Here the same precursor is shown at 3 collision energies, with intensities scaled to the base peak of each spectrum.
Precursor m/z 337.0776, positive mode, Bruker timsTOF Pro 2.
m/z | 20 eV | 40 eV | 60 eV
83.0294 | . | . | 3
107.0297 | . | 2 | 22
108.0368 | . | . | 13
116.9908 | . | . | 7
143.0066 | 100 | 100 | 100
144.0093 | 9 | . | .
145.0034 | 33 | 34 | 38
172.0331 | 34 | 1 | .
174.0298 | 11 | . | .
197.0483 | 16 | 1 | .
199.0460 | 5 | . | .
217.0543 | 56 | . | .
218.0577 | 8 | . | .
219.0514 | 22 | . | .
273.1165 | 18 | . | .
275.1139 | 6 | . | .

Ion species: [M+H]+. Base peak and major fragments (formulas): 108.0368 C7H5F+, 107.0297 C7H4F+. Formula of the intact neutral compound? C13H18ClFN2O3S. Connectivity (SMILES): CC(C)(C)NC(=O)CNS(=O)(=O)Cc1ccc(F)c(Cl)c1.
